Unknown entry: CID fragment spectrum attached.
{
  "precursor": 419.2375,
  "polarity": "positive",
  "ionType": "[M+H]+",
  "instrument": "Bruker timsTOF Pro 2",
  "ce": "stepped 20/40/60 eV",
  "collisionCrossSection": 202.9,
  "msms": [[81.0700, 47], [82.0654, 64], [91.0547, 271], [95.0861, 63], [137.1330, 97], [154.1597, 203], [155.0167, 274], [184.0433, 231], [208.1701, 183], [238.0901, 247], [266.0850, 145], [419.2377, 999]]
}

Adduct [M+H]+ -> M = 419.2375 - 1.0073 = 418.2302 Da
Of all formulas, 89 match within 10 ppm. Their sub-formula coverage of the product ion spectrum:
C20H35FN2O4S +0.2 ppm, 92%
C23H34N2O3S +2.9 ppm, 92%
C15H30N8O6 +3.3 ppm, 85%
Tie-break: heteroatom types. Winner C23H34N2O3S (+2.9 ppm, RDBE 8); runner-up C20H35FN2O4S needs more element kinds.
Interpreting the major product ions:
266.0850 C13H16NO3S+, loss of C10H19N
238.0901 C12H16NO2S+, loss of C11H19NO
208.1701 C13H22NO+, loss of C10H13NO2S
184.0433 C8H10NO2S+, loss of C15H25NO
155.0167 C7H7O2S+, loss of C16H28N2O
154.1597 C10H20N+, loss of C13H15NO3S
91.0547 C7H7+, loss of C16H28N2O3S
Fragment-to-structure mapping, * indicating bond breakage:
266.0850 *C(=O)C1CCN(S(=O)(=O)c2ccc(C)cc2)CC1
238.0901 *C1CCN(S(=O)(=O)c2ccc(C)cc2)CC1
155.0167 *S(=O)(=O)c1ccc(C)cc1
154.1597 *N1CC2(C)CC1CC(C)(C)C2
So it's Cc1ccc(S(=O)(=O)N2CCC(C(=O)N3CC4(C)CC3CC(C)(C)C4)CC2)cc1, which fits C23H34N2O3S.
